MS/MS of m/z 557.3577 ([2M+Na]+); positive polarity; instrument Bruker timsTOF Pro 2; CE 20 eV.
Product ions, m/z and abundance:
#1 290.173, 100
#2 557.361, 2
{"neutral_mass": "267.1834", "formula": "C15H25NO3", "precursor_ion": "C30H50N2NaO6+"}
